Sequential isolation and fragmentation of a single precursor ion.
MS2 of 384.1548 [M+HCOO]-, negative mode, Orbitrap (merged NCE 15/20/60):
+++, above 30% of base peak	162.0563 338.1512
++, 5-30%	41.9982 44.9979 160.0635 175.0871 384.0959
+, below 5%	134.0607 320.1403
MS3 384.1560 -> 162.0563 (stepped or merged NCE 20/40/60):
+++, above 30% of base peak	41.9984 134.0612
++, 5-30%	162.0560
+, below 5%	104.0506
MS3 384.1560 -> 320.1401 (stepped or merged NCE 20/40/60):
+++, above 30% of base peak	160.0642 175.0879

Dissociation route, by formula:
C20H22N3O5- -(C11H14N2O3)-> C9H8NO2-
C20H22N3O5- -(CH4O3)-> C19H18N3O2-
Question: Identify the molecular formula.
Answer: C19H21N3O3
Question: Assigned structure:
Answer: CN1C(=O)CCc2cc(NC(=O)NCC(O)c3ccccc3)ccc21
